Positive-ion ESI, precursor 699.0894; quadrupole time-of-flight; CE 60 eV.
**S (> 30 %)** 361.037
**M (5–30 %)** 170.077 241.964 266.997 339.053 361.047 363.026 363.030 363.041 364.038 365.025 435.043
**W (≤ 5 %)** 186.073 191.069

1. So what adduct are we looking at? [2M+Na]+
2. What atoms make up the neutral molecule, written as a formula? C15H15ClN2O3S
3. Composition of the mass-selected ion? C30H30Cl2N4NaO6S2+
